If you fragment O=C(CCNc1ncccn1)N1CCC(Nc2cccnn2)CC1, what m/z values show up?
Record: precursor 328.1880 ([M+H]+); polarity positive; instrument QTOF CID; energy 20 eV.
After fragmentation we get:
strong (> 30 %): 150.0667 [C7H8N3O+]
medium (5–30 %): 108.0557 [C5H6N3+] 179.1297 [C9H15N4+] 328.1886 [C16H22N7O+]
weak (≤ 5 %): 233.1392 [C12H17N4O+]
CCS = 170.2
